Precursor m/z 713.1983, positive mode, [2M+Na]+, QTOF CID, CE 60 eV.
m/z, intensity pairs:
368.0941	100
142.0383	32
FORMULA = C16H13F2N5O2
SMILES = Fc1cc(F)ccc1C(=O)NCCNC(=O)c1nccn2ccnc12
